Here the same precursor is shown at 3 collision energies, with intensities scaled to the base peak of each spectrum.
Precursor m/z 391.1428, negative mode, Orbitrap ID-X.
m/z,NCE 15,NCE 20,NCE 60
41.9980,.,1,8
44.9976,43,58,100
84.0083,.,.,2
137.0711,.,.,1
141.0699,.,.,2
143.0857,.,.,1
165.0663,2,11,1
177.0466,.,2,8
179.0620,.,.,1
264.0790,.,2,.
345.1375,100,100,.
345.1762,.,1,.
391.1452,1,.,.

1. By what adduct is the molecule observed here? [M+HCOO]-
2. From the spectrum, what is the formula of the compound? C19H23ClN2O2
3. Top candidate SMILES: Cn1cccc1C(O)CNC(=O)C1(c2ccc(Cl)cc2)CCCC1
